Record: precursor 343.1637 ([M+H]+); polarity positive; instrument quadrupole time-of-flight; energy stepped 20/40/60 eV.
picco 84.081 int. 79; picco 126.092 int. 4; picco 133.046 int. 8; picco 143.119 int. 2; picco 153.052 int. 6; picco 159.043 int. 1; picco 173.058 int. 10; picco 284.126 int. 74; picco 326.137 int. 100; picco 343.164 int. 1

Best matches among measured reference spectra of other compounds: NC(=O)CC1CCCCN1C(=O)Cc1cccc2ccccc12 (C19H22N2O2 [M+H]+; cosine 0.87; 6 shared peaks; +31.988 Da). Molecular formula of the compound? C17H21F3N2O2. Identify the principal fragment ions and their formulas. 326.137 C17H19F3NO2+; 284.126 C15H17F3NO+; 84.081 C5H10N+. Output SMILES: NC(=O)CC1CCCCN1C(=O)CCc1ccc(C(F)(F)F)cc1. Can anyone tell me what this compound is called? 2-(1-{3-[4-(trifluoromethyl)phenyl]propanoyl}piperidin-2-yl)acetamide.
